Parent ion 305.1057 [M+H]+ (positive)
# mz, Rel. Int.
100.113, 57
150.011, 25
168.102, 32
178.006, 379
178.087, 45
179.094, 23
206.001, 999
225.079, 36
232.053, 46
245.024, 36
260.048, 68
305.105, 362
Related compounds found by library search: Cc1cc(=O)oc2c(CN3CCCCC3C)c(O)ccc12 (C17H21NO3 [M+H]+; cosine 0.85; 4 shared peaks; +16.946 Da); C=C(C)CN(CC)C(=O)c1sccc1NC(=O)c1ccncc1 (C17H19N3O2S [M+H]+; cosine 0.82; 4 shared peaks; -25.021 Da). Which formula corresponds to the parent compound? C16H17ClN2O2. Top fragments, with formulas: 260.048 C14H11ClNO2+; 206.001 C10H5ClNO2+; 178.006 C9H5ClNO+. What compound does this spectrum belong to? 3-(4-chlorophenyl)-N-ethyl-N-(2-methylprop-2-en-1-yl)-1,2-oxazole-4-carboxamide. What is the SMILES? C=C(C)CN(CC)C(=O)c1conc1-c1ccc(Cl)cc1. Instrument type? Bruker timsTOF Pro 2. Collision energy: 20 eV. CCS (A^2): 168.7.
